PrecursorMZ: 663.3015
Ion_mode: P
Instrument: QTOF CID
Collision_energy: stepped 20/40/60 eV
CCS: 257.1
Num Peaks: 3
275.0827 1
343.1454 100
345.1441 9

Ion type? [2M+Na]+. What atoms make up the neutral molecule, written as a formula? C17H24N2O2S. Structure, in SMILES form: CC(=O)NCCNC(=O)c1cc(C)ccc1SC1CCCC1.
